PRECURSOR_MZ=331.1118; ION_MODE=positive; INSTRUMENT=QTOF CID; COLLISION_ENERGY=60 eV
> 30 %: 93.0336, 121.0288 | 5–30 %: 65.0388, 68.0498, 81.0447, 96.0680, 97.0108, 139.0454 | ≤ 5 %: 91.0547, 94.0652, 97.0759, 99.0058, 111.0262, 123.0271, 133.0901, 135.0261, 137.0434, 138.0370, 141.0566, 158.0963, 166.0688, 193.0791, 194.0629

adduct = [M+H]+
neutral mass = 330.1038
formula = C17H18N2O3S
fragments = 121.0288 C7H5O2+; 97.0108 C5H5S+; 93.0336 C6H5O+
rdbe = 10
smiles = CN1C(=O)CCC(NC(=O)c2cccc(O)c2)C1c1cccs1
name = 3-hydroxy-N-[1-methyl-6-oxo-2-(thiophen-2-yl)piperidin-3-yl]benzamide
